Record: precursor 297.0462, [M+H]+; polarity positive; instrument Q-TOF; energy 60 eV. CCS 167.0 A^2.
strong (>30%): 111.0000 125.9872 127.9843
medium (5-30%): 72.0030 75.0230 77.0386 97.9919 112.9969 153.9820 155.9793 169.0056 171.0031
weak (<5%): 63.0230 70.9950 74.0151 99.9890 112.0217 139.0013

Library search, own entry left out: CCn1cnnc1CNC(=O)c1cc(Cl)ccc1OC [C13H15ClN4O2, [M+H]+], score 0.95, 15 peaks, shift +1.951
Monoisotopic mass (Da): 296.0386
Top-ranked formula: C13H13ClN2O2S
Compound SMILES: COc1ccc(Cl)cc1C(=O)NCc1nc(C)cs1
